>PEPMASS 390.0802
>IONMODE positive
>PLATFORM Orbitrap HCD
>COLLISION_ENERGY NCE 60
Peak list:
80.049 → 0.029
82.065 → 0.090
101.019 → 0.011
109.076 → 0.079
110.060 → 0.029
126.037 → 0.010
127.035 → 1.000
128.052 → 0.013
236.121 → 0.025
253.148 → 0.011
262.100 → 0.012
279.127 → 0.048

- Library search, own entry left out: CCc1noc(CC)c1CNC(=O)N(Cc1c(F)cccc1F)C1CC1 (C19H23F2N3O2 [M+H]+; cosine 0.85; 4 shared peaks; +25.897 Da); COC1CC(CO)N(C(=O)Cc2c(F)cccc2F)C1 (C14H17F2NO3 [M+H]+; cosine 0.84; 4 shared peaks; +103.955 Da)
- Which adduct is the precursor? [M+H]+
- Which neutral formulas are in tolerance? C12H16FN7O3S2 (-2.8 ppm), C19H14ClF2N3O2 (-3.4 ppm), C11H15ClF3N5O5 (+4.0 ppm); 89 CHNOPSFCl formulas within 5 ppm
- Elemental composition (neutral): C19H14ClF2N3O2
- Looking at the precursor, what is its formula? C19H15ClF2N3O2+
- Key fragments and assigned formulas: 127.035 C7H5F2+, 82.065 C5H8N+
- Structure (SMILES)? O=C1CC(c2nc(-c3ccccc3Cl)no2)CN1Cc1ccc(F)cc1F
